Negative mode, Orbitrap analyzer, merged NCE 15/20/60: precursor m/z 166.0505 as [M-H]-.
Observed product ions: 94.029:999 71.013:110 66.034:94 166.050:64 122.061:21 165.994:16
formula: C8H9NO3
smiles: CC(Oc1cccnc1)C(=O)O
